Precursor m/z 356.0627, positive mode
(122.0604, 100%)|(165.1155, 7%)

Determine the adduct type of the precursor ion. [M+H]+. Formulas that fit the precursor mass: C8H14F4N3O6P (-0.6 ppm), C15H17NO5S2 (+1.7 ppm), C8H9F4N9OS (-9.2 ppm); 124 CHNOPSFCl formulas within 10 ppm. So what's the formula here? C15H17NO5S2. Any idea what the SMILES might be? c1ccc(O)cc1N(CC(C)C)S(=O)(=O)c1cc(C(=O)O)cs1. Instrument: Bruker timsTOF Pro 2. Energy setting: 40 eV. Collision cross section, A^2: 177.5.
